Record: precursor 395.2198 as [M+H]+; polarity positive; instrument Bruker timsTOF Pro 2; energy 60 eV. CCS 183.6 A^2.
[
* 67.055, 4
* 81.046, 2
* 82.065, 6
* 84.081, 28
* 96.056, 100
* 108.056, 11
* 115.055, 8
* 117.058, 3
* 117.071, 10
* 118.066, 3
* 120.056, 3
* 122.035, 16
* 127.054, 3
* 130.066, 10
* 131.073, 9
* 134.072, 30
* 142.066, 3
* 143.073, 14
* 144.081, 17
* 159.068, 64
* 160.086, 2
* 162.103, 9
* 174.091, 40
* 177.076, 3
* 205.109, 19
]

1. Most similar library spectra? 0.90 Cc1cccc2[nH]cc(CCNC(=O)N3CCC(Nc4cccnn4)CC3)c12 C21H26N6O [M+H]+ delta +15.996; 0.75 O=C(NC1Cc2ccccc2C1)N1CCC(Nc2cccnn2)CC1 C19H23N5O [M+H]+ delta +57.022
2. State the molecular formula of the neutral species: C21H26N6O2
3. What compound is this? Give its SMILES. COc1cccc2[nH]cc(CCNC(=O)N3CCC(Nc4cccnn4)CC3)c12
